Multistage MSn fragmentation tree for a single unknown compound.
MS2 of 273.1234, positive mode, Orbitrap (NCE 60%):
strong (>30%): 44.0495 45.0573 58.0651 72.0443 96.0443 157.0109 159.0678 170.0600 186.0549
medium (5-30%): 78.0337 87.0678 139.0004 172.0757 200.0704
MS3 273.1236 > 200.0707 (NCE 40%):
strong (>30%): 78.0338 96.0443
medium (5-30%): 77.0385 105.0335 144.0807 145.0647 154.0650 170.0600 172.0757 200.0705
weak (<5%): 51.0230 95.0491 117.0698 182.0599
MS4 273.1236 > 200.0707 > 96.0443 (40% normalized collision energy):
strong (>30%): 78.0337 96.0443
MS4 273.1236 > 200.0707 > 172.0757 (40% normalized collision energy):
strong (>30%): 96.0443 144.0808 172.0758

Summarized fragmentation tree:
C15H17N2O3+ -(C3H7NO)-> C12H10NO2+ -(C7H4O)-> C5H6NO+
C15H17N2O3+ -(C3H7NO)-> C12H10NO2+ -(CO)-> C11H10NO+
Q: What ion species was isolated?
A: [M+H]+
Q: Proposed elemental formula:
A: C15H16N2O3
Q: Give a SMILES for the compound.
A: c1cccnc1Oc1ccc(OCC(=O)N(C)C)cc1
